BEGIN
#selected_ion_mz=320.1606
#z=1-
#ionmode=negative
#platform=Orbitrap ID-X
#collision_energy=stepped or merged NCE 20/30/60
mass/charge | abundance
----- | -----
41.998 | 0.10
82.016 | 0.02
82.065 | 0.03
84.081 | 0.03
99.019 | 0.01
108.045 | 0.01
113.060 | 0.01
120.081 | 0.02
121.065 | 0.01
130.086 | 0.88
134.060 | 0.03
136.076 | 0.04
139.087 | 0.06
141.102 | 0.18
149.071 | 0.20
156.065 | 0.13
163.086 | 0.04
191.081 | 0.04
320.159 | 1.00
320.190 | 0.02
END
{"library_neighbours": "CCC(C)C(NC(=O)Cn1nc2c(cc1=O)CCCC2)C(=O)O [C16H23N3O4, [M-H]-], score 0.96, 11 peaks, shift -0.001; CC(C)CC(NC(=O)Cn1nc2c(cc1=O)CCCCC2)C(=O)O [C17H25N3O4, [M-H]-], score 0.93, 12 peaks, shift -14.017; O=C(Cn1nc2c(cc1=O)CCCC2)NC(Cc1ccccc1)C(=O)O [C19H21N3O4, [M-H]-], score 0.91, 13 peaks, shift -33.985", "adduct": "[M-H]-", "formula": "C16H23N3O4", "rdbe": "7", "groups": "carboxylic acid, amide", "smiles": "CC(C)CC(NC(=O)Cn1nc2c(cc1=O)CCCC2)C(=O)O"}
